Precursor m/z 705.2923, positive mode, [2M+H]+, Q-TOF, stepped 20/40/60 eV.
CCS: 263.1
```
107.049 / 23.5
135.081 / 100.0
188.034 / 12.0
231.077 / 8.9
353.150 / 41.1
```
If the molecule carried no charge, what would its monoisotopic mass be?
352.1423
Deduce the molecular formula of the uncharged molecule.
C20H20N2O4
List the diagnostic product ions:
107.049 = hydroxybenzyl
Which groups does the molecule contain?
amide, imide, benzene ring
Deduced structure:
N(C)(Cc1ccc(OCC)cc1)C(=O)c1ccc2c(c1)C(=O)N(C)C2=O
